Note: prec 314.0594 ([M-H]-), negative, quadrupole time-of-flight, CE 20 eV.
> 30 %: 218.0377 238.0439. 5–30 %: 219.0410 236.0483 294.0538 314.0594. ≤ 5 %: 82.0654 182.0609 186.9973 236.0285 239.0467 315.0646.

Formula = C14H15ClFNO4
Smiles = C1CCC(COC)(C(=O)O)N1C(=O)c1ccc(Cl)cc1F
Name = 1-(4-chloro-2-fluorobenzoyl)-2-(methoxymethyl)pyrrolidine-2-carboxylic acid
